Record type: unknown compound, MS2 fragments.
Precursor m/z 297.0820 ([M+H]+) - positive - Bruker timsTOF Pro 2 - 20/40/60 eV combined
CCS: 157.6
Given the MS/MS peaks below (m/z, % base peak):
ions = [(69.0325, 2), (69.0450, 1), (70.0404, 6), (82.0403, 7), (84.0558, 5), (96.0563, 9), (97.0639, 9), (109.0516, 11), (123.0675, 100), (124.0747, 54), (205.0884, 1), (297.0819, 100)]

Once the [M+H]+ adduct is accounted for, M = 297.0820 - 1.0073 = 296.0747 Da.
Got 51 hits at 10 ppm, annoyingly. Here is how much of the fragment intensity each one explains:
C12H13FN4O2S +1.3 ppm, 100%
C7H8F4N8O -3.4 ppm, 100%
C17H10F2N2O -4.7 ppm, 100%
C9H11F3N4O4 +5.0 ppm, 100%
On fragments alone C12H13FN4O2S and C7H8F4N8O are a draw. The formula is C12H13FN4O2S (+1.3 ppm, RDBE 8).
Product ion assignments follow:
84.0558 C3H6N3+, loss of C9H8FNO2S
82.0403 C3H4N3+, loss of C9H10FNO2S
70.0404 C2H4N3+, loss of C10H10FNO2S
Fragment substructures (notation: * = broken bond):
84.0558 *Cn1ncnc1*
82.0403 *Cn1ncnc1*
70.0404 *c1ncnn1*
Compound: Cc1ccc(F)c(S(=O)(=O)N2CCCn3ncnc32)c1; Formula: C12H13FN4O2S
